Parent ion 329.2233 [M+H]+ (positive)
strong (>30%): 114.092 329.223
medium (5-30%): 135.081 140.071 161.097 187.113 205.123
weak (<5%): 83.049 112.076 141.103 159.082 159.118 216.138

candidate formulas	C18H33O3P (-2.2 ppm), C20H28N2O2 (+2.9 ppm), C17H32N2O2S (-7.4 ppm), C17H29F5 (-8.9 ppm); 19 CHNOPSFCl formulas within 10 ppm
formula	C20H28N2O2
fragments	187.113 C13H15O+; 140.071 C7H10NO2+; 114.092 C6H12NO+
smiles	c1(C2CCCCC2CNC(=O)N2CC3COCC3C2)ccccc1
instrument	Bruker timsTOF Pro 2
collision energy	20 eV
ccs	179.8
